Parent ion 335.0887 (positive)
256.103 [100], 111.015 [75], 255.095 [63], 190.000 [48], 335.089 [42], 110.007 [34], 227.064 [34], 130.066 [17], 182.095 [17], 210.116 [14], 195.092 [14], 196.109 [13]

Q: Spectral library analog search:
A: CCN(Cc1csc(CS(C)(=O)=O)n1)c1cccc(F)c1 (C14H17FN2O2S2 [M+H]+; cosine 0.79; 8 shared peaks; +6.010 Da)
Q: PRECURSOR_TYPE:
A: [M+H]+
Q: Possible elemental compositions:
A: C16H18N2O2S2 (+1.4 ppm), C11H19ClF3N2O2P (-3.2 ppm), C13H11FN6O4 (-3.5 ppm); 96 CHNOPSFCl formulas within 10 ppm
Q: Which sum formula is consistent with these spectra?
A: C16H18N2O2S2
Q: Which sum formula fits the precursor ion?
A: C16H19N2O2S2+
Q: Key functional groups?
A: sulfone, aniline nitrogen, benzene ring, thiazole, alkyne
Q: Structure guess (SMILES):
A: C#Cc1cccc(N(CC)Cc2csc(CS(C)(=O)=O)n2)c1
Q: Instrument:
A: Bruker timsTOF Pro 2
Q: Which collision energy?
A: 20/40/60 eV combined
Q: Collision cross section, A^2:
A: 174.1
